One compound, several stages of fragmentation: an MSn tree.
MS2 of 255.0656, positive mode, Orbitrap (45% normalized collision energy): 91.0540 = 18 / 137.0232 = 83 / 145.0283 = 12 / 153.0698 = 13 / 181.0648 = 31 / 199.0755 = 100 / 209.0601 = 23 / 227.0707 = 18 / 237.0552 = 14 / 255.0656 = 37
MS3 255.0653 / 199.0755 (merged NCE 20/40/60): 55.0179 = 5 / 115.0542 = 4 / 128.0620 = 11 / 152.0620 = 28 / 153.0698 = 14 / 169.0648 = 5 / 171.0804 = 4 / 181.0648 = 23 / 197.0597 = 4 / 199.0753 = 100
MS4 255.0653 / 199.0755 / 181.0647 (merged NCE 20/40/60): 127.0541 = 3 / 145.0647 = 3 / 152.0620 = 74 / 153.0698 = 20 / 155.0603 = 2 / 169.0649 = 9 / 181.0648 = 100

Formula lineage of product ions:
C15H11O4+, minus C2O2 gives C13H11O2+, minus H2O gives C13H9O+
Q: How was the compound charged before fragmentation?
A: [M+H]+
Q: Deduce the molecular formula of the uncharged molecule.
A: C15H10O4
Q: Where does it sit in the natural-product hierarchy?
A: Shikimates and Phenylpropanoids; Flavonoids
Q: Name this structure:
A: Hispidol
Q: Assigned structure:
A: c1cc(O)cc2c1C(=O)C(=Cc1ccc(O)cc1)O2
Q: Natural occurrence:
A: Retama raetam, Glycine max
